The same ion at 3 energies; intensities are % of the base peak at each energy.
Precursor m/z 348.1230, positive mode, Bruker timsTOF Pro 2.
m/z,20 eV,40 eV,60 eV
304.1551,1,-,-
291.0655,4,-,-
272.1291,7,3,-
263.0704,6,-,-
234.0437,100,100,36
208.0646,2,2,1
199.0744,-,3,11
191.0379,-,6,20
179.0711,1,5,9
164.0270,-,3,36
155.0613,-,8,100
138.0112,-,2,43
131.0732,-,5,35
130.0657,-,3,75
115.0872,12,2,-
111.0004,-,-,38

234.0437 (C11H9ClN3O+) dominates at low energy and 155.0613 (C10H7N2+) at high energy.
Adduct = [M+H]+
Fragments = 234.0437 C11H9ClN3O+; 191.0379 C10H8ClN2+; 155.0613 C10H7N2+; 115.0872 C5H11N2O+; 111.0004 C6H4Cl+
Formula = C16H18ClN5O2
Name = 2-({[1-(2-chlorophenyl)-4-methyl-1H-pyrazol-3-yl]carbamoyl}amino)-N-(prop-2-en-1-yl)acetamide
Smiles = C=CCNC(=O)CNC(=O)Nc1nn(-c2ccccc2Cl)cc1C
